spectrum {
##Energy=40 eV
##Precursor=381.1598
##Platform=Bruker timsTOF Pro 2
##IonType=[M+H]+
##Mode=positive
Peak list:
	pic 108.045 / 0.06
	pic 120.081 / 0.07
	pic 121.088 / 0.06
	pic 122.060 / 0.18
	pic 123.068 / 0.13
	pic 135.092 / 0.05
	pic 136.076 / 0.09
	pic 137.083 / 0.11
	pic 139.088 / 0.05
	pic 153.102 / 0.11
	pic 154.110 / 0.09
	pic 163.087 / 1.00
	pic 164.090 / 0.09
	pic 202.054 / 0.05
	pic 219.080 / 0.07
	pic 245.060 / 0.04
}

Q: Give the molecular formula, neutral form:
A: C17H24N4O4S
Q: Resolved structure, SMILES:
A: CCc1cnccc1CNC(=O)N1CC2(C1)C(C(=O)NC)CCS2(=O)=O
